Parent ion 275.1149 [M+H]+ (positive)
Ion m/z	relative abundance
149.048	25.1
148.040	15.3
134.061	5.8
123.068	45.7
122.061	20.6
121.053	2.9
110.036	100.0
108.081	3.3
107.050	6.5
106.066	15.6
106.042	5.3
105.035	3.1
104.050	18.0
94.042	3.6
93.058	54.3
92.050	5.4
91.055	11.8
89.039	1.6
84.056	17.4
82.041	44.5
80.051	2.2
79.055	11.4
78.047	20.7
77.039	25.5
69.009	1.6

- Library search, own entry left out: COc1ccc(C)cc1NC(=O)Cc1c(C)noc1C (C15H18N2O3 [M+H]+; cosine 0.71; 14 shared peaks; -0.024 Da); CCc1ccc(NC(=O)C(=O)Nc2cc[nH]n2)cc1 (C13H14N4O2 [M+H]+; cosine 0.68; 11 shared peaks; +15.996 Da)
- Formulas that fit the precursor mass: C6H20ClN6O2P (+0.9 ppm), C13H14N4O3 (+3.8 ppm), C13H22O2S2 (+5.5 ppm), C8H12F2N8O (-9.4 ppm); 26 CHNOPSFCl formulas within 10 ppm
- Suggest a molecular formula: C13H14N4O3
- Putative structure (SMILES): COc1ccc(C)cc1NC(=O)C(=O)Nc1cc[nH]n1
- MS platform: Bruker timsTOF Pro 2
- CE: 60 eV
- Collision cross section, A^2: 171.9
